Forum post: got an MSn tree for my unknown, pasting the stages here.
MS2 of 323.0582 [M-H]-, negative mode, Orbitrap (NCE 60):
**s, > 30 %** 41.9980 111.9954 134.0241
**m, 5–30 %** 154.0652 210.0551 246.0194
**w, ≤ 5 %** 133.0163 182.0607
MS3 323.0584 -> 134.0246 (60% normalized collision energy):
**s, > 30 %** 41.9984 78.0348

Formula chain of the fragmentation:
C18H12ClN2O2- -(C11H8ClN)-> C7H4NO2-
Formula	C18H13ClN2O2
Smiles	O=C(Nc1ccc(Oc2ccccc2)cc1)c1ccnc(Cl)c1
